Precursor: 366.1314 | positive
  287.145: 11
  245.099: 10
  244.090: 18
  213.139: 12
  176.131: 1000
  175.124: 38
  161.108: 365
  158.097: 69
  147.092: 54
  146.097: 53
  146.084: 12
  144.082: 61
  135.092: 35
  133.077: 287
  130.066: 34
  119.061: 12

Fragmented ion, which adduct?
[M+H]+
MolecularFormula:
C17H23N3O2S2
Can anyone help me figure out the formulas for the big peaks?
176.131 C11H16N2+; 175.124 C11H15N2+; 161.108 C10H13N2+; 158.097 C11H12N+; 147.092 C9H11N2+; 146.097 C10H12N+; 144.082 C10H10N+; 133.077 C8H9N2+
Deduced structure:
CC1CCN(C)c2ccccc2N1Cc1csc(CS(C)(=O)=O)n1
Instrument:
Bruker timsTOF Pro 2
Collision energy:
40 eV
CCS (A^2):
175.1
